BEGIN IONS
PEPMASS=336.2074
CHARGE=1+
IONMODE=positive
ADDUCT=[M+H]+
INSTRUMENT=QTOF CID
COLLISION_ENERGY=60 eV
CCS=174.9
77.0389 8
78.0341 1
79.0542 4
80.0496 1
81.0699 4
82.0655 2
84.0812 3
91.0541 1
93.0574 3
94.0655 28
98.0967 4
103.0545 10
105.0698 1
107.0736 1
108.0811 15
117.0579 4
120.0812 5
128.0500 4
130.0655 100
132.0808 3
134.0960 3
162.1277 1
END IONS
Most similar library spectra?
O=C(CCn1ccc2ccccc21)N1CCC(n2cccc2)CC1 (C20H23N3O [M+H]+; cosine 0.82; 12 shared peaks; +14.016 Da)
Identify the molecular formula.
C21H25N3O
What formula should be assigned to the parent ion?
C21H26N3O+
Major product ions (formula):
130.0655 C9H8N+, 120.0812 C8H10N+, 108.0811 C7H10N+, 103.0545 C8H7+, 98.0967 C6H12N+, 94.0655 C6H8N+, 79.0542 C6H7+, 77.0389 C6H5+
Enter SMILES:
Cn1cccc1C1CCCCCN1C(=O)Cc1c[nH]c2ccccc12
